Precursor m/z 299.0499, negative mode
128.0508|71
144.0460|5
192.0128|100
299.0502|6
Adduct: [M-H]-
Formula: C15H12N2O3S
Fragments: 192.0128 C9H6NO2S-; 128.0508 C9H6N-
Smiles: O=S(=O)(Nc1ccccc1O)c1cccc2ncccc12
Instrument: Bruker timsTOF Pro 2
Collision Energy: stepped 20/40/60 eV
Ccs: 162.4
